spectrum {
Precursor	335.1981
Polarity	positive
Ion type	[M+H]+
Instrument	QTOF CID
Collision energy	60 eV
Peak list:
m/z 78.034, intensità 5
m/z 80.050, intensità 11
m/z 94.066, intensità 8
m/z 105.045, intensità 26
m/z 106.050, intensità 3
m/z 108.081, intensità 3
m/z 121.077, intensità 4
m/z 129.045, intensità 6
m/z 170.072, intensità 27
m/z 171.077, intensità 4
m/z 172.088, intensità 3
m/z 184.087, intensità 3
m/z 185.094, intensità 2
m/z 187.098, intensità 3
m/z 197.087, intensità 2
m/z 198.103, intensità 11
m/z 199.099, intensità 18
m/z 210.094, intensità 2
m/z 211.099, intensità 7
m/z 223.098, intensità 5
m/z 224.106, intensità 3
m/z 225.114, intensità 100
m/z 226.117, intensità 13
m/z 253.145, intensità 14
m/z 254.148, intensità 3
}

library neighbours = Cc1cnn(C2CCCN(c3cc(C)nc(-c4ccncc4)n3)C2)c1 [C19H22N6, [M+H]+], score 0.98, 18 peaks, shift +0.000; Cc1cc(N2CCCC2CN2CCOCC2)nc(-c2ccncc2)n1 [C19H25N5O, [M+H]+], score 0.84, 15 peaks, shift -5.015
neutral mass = 334.1906
candidate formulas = C19H22N6 (+0.7 ppm), C16H23FN6O (-2.7 ppm), C18H32ClFS (+3.3 ppm), C11H23FN8O3 (+9.3 ppm); 30 CHNOPSFCl formulas within 10 ppm
formula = C19H22N6
fragments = 225.114 C13H13N4+, 170.072 C10H8N3+, 105.045 C6H5N2+
rdbe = 12
groups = pyridine, piperidine, pyrazole, pyrimidine
smiles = c1(C)cnn(C2CCCN(c3cc(C)nc(-c4cccnc4)n3)C2)c1
